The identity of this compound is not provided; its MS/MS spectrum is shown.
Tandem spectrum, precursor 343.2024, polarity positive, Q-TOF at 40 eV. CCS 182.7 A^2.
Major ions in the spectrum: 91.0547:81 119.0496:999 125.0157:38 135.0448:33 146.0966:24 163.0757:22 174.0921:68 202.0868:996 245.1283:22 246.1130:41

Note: [M+H]+ assumed; M = 343.2024 - 1.0073 = 342.1951 Da.
Even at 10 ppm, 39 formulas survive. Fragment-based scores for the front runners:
C13H26N8OS +0.3 ppm, 97%
C20H26N2O3 +2.3 ppm, 98%
C15H27ClN6O +4.8 ppm, 97%
Top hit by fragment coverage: C20H26N2O3 [+2.3 ppm, RDBE 9]
Subformula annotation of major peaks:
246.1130 C14H16NO3+, loss of C6H11N
202.0868 C12H12NO2+, loss of C8H15NO
174.0921 C11H12NO+, loss of C9H15NO2
135.0448 C8H7O2+, loss of C12H20N2O
125.0157 C8HN2+, loss of C12H26O3
119.0496 C8H7O+, loss of C12H20N2O2
91.0547 C7H7+, loss of C13H20N2O3; benzyl/tropylium
Best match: O=C1CCCN1Cc1cccc(C(=O)N2CCOC3CCCCC32)c1 [C20H26N2O3]
